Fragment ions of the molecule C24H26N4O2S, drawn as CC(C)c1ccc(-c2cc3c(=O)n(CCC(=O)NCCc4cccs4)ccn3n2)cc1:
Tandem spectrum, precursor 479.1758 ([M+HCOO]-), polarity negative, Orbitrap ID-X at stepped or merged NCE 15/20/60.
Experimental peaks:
44.998,86% | 236.083,3% C14H10N3O- | 237.091,6% | 252.114,100% C15H14N3O- | 433.169,38% C24H25N4O2S-
